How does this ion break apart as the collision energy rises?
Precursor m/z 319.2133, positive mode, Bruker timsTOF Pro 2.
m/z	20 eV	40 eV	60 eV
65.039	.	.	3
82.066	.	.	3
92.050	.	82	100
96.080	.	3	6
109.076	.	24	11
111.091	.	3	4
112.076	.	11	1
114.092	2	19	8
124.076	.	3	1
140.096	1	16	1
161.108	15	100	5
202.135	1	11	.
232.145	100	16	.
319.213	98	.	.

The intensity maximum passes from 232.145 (C13H18N3O+) at low energy to 92.050 (C6H6N+) at high energy.
ADDUCT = [M+H]+
FORMULA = C17H26N4O2
SMILES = O=C1C(NCc2cccnc2)CCCN1CCN1CCOCC1
